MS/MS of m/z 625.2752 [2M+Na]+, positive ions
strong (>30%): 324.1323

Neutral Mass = 301.1426
Formula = C16H19N3O3
Instrument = Bruker timsTOF Pro 2
Collision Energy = 20/40/60 eV combined
Ccs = 247.2
